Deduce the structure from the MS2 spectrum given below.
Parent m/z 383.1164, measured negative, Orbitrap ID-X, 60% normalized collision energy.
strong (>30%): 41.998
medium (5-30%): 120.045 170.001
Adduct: [M-H]-
Precursor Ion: C21H20ClN2O3-
Fragments: 170.001 C7H5ClNO2-, 120.045 C7H6NO-, 41.998 CNO-
Diagnostic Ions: 41.998 = cyanate
Formula: C21H21ClN2O3
Smiles: COc1cc(Cl)ccc1C(=O)N1CC2CC(NC(=O)c3ccccc3)C1C2
